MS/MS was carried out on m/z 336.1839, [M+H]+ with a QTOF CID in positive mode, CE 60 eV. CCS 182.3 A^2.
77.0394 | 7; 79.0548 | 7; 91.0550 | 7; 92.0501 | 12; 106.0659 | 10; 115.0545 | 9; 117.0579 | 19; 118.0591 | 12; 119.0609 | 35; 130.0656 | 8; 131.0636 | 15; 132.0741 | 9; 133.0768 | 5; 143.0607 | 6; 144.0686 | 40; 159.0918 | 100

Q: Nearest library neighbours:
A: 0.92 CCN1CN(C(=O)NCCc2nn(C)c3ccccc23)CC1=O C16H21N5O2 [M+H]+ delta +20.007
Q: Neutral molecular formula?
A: C16H22FN5O2
Q: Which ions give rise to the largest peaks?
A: 133.0768 C5H10FN2O+, 132.0741 C4H10N3O2+, 106.0659 C4H9FNO+, 92.0501 C3H7FNO+
Q: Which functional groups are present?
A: amide; urea; benzene ring; pyrazole
Q: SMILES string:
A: C(CF)NC(=O)C(C)NC(=O)NCCc1nn(C)c2ccccc12
